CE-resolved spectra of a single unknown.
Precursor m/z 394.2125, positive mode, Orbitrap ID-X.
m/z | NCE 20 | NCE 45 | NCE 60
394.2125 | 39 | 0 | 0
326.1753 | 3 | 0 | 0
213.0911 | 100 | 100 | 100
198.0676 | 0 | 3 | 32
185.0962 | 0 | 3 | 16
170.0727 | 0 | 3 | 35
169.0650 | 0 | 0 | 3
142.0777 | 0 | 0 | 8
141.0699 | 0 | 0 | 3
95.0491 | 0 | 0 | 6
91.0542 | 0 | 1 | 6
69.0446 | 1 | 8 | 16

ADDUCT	[M+H]+
FRAGMENTS	213.0911 C14H13O2+; 198.0676 C13H10O2+; 185.0962 C13H13O+; 170.0727 C12H10O+; 69.0446 C3H5N2+
FORMULA	C23H27N3O3
SMILES	COc1ccccc1Oc1ccc(CNC2CC(Cn3ccnc3)CC2O)cc1
